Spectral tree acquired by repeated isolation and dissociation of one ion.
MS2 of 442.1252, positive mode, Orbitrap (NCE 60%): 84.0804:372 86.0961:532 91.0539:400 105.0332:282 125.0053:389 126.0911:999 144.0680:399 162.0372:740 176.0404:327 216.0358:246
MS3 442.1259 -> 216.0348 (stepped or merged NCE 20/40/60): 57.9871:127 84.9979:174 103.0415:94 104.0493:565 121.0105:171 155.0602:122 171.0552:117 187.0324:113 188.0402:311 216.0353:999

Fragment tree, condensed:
C22H24N3O3S2+ -(C11H16NO2S)-> C11H8N2OS+
ADDUCT	[M+H]+
FORMULA	C22H23N3O3S2
SMILES	O=C(CSc1nc(-c2ccccc2)[nH]c1S(=O)(=O)c1ccccc1)N1CCCCC1
